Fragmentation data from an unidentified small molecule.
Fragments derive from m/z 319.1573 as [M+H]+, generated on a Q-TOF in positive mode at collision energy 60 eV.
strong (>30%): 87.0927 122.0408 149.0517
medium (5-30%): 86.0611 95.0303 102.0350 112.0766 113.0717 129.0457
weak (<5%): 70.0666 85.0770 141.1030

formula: C16H19FN4O2
smiles: c1ccc(NCCC(=O)N2CCN(C(C)=O)CC2)c(C#N)c1F
